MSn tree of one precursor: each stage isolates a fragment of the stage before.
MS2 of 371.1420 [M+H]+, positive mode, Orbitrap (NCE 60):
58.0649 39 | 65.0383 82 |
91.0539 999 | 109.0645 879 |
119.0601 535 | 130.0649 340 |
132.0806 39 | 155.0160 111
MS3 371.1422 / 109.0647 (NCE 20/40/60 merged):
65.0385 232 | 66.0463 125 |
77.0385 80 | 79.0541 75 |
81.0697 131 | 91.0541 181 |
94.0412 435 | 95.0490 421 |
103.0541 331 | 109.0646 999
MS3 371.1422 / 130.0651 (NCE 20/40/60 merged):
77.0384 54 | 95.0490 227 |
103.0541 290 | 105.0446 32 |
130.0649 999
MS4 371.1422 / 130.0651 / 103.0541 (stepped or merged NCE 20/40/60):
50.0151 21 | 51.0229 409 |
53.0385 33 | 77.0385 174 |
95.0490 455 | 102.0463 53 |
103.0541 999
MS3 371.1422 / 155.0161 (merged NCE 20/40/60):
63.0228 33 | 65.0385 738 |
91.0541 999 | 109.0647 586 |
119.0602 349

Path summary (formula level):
C20H23N2O3S+, minus C11H15NO3S gives C9H8N+, minus CHN gives C8H7+
C20H23N2O3S+, minus C13H16N2O gives C7H7O2S+
What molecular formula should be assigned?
C20H22N2O3S
Predicted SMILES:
Cc1ccc(S(=O)(=O)N2Cc3ccccc3CC2C(=O)N2CCC2)cc1
